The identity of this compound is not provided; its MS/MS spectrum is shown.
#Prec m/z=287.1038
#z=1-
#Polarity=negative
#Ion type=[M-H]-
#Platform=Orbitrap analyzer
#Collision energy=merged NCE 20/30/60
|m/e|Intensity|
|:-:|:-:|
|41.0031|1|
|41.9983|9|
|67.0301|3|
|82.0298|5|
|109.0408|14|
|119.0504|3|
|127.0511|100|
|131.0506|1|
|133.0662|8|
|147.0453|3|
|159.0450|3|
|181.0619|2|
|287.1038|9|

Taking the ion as [M-H]-, the neutral mass is 287.1038 + 1.0073 = 288.1111 Da.
Tolerance 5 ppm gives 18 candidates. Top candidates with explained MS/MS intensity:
C15H16N2O4 +0.2 ppm, 100%
C8H16N8O2S -2.1 ppm, 92%
C10H17ClN6O2 +3.2 ppm, 98%
C12H17FN2O5 -3.7 ppm, 98%
C9H17N6O3P +3.8 ppm, 100%
Tied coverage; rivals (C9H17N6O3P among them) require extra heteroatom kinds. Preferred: C15H16N2O4, +0.2 ppm, RDBE 9.
Observed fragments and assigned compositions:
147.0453 C9H7O2-, loss of C6H8N2O2
133.0662 C9H9O-, loss of C6H6N2O3
127.0511 C5H7N2O2-, loss of C10H8O2
119.0504 C8H7O-, loss of C7H8N2O3
109.0408 C5H5N2O-, loss of C10H10O3
82.0298 C4H4NO-, loss of C11H11NO3
41.9983 CNO-, loss of C14H15NO3; cyanate
Answer: C15H16N2O4, O=C1CCC(NC(=O)C2COc3ccccc3C2)C(=O)N1
